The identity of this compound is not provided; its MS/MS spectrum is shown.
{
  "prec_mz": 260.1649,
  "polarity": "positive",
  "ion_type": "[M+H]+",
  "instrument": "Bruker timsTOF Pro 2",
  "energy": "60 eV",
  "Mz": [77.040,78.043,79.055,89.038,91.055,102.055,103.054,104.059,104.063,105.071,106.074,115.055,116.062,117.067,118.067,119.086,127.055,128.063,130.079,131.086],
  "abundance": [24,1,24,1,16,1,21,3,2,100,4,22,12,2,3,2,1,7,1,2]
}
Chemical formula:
C16H21NO2
Molecular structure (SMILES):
Cc1ccc(CC(CO)NC(=O)C2CC=CC2)cc1
Compound:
N-[1-hydroxy-3-(4-methylphenyl)propan-2-yl]cyclopent-3-ene-1-carboxamide
